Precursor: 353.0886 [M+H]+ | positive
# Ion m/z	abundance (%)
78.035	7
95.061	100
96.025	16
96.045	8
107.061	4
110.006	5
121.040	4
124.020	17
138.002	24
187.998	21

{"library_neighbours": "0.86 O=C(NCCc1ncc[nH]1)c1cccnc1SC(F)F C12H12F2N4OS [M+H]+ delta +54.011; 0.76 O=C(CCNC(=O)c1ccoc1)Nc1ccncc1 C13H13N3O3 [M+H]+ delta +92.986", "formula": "C15H14F2N4O2S", "smiles": "O=C(CCNC(=O)c1cccnc1SC(F)F)Nc1ccncc1", "instrument": "Bruker timsTOF Pro 2", "collision_energy": "60 eV", "ccs": "176.3"}
